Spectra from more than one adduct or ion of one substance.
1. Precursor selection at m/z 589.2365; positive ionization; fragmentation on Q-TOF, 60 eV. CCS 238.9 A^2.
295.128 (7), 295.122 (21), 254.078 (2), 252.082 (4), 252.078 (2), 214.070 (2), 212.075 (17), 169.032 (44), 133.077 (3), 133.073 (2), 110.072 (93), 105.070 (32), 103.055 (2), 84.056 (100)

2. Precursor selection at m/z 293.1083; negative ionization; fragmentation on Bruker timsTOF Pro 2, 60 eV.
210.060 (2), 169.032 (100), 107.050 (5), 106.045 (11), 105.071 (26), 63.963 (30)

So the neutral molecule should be 294.1146 from 589.2365 as [2M+H]+, 294.1156 from 293.1083 as [M-H]-.
formula	C13H18N4O2S
fragments	from the [M-H]- precursor, 169.032 C8H9O2S-; 105.071 C8H9-; 63.963 O2S-
smiles	CCc1ccc(S(=O)(=O)NC(C)c2nncn2C)cc1
name	4-ethyl-N-[1-(4-methyl-4H-1,2,4-triazol-3-yl)ethyl]benzene-1-sulfonamide
